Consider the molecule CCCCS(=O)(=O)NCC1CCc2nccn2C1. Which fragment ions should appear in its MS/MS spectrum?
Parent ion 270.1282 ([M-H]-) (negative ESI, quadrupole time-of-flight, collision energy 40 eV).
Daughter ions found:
major (30-100%)	64.971,63.963
moderate (5-30%)	214.064,146.071,121.077,91.981,80.039
minor (0-5%)	270.128,196.051,136.043,107.060
CCS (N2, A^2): 167.4
